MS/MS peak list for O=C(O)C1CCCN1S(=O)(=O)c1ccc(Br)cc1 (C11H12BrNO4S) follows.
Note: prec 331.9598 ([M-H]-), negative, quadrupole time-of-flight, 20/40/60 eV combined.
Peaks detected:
large (>30%): [78.9189 / 218.9122]
medium (5-30%): [154.9506 / 331.9597]
Collision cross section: 163.6
